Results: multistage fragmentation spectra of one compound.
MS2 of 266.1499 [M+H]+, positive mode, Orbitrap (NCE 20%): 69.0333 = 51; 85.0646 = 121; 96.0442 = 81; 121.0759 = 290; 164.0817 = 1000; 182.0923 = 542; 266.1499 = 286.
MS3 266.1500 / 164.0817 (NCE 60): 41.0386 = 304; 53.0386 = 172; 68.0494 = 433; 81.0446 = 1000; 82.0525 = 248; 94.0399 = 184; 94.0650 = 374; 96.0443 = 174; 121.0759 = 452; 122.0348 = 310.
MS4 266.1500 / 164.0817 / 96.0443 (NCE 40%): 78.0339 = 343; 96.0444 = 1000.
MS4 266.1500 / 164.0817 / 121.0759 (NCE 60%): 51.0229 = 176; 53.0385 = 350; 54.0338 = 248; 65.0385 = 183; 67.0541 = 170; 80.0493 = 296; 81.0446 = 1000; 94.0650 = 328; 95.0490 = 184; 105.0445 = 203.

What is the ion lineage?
C13H20N3O3+, minus C5H10O2 gives C8H10N3O+, minus C3H4N2 gives C5H6NO+
C13H20N3O3+, minus C5H10O2 gives C8H10N3O+, minus CHNO gives C7H9N2+
FORMULA: C13H19N3O3
SMILES: O=C(NOC1CCCCO1)C1CCCn2nccc21
